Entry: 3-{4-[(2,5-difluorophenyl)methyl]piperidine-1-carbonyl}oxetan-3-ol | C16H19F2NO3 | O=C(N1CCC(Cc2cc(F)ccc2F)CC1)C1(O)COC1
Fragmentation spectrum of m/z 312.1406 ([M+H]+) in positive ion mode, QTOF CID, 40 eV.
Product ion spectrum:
127.0364(1.00) [C7H5F2+]|133.0452(0.02) [C9H6F+]|141.0515(0.10) [C8H7F2+]|151.0366(0.02) [C9H5F2+]|153.0517(0.39) [C9H7F2+]|167.0674(0.11) [C10H9F2+]|181.0833(0.05) [C11H11F2+]|210.1094(0.11) [C12H14F2N+]
212.1257(0.40) [C12H16F2N+]|222.1097(0.02) [C13H14F2N+]|224.1239(0.03) [C13H16F2N+]|236.1269(0.03)|240.1207(0.24) [C13H16F2NO+]|282.1311(0.03) [C15H18F2NO2+]|312.1410(0.14) [C16H20F2NO3+]
